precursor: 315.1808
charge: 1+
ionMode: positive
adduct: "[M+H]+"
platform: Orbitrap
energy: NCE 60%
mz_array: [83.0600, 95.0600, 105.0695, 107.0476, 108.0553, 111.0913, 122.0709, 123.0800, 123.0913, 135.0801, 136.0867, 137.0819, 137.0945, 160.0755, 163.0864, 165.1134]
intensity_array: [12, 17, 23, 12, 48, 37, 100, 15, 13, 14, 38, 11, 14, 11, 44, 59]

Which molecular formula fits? C17H22N4O2
Which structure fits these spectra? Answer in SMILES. CCn1ncc(C=NNC(=O)COc2cc(C)cc(C)c2)c1C
